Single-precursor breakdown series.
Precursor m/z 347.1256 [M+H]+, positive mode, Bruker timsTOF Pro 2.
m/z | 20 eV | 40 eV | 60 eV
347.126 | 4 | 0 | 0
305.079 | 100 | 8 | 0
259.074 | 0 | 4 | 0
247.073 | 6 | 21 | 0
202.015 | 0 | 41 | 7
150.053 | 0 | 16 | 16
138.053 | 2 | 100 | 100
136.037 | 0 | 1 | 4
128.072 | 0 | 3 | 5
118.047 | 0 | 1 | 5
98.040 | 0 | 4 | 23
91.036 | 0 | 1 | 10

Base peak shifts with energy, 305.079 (C9H16F3N2O4S+) first, then 138.053 (C5H7F3N+) at the top of the ramp.
Which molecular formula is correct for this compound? C12H21F3N2O4S. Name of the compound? N,N-dimethyl-1-[2-(propan-2-yloxy)acetyl]-4-(trifluoromethyl)pyrrolidine-3-sulfonamide. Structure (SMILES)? CC(C)OCC(=O)N1CC(C(F)(F)F)C(S(=O)(=O)N(C)C)C1.
